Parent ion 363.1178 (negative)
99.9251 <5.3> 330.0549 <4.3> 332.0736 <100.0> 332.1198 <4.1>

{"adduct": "[M-H]-", "formula": "C21H20N2O2S", "precursor_ion": "C21H19N2O2S-", "fragments": "332.0736 C20H14NO2S-", "groups": "phenol; primary amine; benzene ring; pyridine; thiophene", "smiles": "Cc1cc(O)c(-c2ccc(C(C)CN)cc2)c2c1[nH]c(=O)c1sccc12", "instrument": "Orbitrap ID-X", "collision_energy": "60% (normalized)"}
